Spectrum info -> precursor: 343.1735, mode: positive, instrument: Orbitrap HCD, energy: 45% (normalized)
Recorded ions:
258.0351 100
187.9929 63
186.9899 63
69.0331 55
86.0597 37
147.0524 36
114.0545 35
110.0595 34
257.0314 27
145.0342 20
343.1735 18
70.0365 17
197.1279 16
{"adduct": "[M+Na]+", "formula": "C16H24N4O3", "fragments": "147.0524 C6H8N2NaO+; 114.0545 C5H8NO2+; 110.0595 C6H8NO+; 86.0597 C4H8NO+; 69.0331 C4H5O+"}
